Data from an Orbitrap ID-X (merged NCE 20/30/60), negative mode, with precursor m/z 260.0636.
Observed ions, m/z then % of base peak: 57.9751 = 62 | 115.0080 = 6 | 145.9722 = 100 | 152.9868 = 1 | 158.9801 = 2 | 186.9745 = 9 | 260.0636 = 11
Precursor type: [M-H]-
What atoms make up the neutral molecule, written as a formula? C8H15N5OS2
Identify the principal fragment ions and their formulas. 186.9745 C4H3N4OS2-, 145.9722 C2H2N4S2-, 115.0080 C2H3N4S-
Observed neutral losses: C4H11N (diethylamine) to 186.9745
Annotated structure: N(CC)(CC)C(=O)CSc1n[nH]c(=S)n1N
